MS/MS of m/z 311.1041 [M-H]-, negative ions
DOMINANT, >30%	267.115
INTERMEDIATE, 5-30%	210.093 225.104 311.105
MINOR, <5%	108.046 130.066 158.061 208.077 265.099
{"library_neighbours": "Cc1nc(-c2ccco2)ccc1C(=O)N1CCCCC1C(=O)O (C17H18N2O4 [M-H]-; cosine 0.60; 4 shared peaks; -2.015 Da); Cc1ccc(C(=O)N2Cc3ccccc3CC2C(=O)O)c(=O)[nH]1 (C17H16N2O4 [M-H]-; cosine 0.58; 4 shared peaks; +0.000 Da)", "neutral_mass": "312.1110", "formula": "C17H16N2O4", "name": "2-(1-methyl-6-oxo-1,6-dihydropyridine-3-carbonyl)-1,2,3,4-tetrahydroisoquinoline-3-carboxylic acid", "smiles": "Cn1cc(C(=O)N2Cc3ccccc3CC2C(=O)O)ccc1=O", "instrument": "Bruker timsTOF Pro 2", "collision_energy": "stepped 20/40/60 eV", "ccs": "174.9"}
